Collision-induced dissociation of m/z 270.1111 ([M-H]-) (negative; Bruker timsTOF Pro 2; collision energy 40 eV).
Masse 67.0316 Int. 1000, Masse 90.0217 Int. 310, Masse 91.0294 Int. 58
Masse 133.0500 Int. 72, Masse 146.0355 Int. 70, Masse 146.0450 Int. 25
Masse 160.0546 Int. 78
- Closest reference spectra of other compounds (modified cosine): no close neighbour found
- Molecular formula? C12H13N7O
- Major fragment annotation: 146.0355 C7H4N3O-, 133.0500 C6H5N4-, 91.0294 C5H3N2-
- Neutral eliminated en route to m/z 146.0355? C5H8N4
- Structure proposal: C(Cn1ccnc1)NC(=O)c1cnc2c(c1)nnn2C
